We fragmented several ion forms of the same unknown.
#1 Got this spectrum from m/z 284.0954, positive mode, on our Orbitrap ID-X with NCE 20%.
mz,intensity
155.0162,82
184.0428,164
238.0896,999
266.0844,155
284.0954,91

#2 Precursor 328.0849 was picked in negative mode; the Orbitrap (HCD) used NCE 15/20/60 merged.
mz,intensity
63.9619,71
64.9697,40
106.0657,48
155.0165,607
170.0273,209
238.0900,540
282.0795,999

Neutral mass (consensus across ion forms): 283.0881 from 284.0954 as [M+H]+; 283.0867 from 328.0849 as [M+HCOO]-
1. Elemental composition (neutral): C13H17NO4S
2. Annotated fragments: from the [M+HCOO]- precursor, 282.0795 C13H16NO4S-; 238.0900 C12H16NO2S-; 170.0273 C7H8NO2S-; 155.0165 C7H7O2S-; 63.9619 O2S-
3. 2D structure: Cc1ccc(S(=O)(=O)N2CCCC(C(=O)O)C2)cc1
